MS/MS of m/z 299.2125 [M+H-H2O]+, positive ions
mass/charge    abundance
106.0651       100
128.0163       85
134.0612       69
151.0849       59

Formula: C19H28N2O2. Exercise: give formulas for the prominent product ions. 151.0849 C8H11N2O+; 134.0612 C8H8NO+; 106.0651 C7H8N+. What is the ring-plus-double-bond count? 7. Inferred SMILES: Cc1ccc(C(=O)N2CCCC2C2CC(C)CCC2O)nc1C. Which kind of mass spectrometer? Bruker timsTOF Pro 2. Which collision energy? 40 eV. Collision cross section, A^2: 172.8.
